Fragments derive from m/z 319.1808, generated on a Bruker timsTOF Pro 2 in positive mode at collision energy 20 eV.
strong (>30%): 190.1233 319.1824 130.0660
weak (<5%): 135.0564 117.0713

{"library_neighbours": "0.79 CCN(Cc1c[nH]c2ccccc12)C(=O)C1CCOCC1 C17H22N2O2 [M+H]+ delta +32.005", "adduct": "[M+H-CH3OH]+", "neutral_mass": "350.1994", "formula": "C22H26N2O2", "fragments": "190.1233 C12H16NO+, 130.0660 C9H8N+", "rdbe": "11", "smiles": "COCC(Cc1ccccc1)N(C)C(=O)CCc1c[nH]c2ccccc12"}
